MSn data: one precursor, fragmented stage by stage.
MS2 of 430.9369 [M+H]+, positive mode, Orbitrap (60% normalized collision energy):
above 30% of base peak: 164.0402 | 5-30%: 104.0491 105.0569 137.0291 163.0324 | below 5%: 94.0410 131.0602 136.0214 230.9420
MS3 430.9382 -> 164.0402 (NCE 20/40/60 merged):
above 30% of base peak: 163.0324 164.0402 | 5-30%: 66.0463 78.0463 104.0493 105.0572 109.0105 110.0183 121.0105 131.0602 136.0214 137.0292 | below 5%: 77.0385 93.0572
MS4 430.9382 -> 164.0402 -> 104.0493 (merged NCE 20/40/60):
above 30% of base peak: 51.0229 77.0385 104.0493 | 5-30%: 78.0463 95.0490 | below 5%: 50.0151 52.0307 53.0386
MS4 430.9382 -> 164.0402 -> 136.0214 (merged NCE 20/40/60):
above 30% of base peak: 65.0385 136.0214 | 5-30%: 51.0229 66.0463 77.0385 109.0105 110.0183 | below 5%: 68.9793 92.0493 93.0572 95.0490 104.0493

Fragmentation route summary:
C14H12IN2O2S2+ -(C6H4IO2S)-> C8H8N2S+ -(CH2N)-> C7H6NS+
Molecular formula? C14H11IN2O2S2. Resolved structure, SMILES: N(c1nc2c(C)cccc2s1)S(=O)(=O)c1ccc(I)cc1.
